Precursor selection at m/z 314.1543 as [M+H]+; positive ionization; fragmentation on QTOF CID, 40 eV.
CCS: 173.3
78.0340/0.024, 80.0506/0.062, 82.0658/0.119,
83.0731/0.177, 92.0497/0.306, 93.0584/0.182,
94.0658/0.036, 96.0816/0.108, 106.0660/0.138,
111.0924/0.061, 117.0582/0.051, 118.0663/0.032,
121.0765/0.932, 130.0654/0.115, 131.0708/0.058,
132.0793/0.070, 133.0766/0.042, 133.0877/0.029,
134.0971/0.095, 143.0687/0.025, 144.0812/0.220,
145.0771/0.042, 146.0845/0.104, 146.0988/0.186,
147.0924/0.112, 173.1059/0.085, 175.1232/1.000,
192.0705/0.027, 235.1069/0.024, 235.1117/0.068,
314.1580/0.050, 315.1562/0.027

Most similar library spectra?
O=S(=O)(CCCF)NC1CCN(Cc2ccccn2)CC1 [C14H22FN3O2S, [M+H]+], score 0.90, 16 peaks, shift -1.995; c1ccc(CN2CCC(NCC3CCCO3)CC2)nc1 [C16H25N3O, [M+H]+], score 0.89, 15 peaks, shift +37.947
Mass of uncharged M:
313.1460
Write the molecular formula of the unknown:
C14H23N3O3S
Which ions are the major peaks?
175.1232 C11H15N2+; 144.0812 C10H10N+; 121.0765 C7H9N2+; 106.0660 C7H8N+; 93.0584 C6H7N+; 92.0497 C6H6N+; 83.0731 C5H9N+; 82.0658 C5H8N+
SMILES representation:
COCCS(=O)(=O)NC1CCN(Cc2ccccn2)CC1
Molecule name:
2-methoxy-N-{1-[(pyridin-2-yl)methyl]piperidin-4-yl}ethane-1-sulfonamide
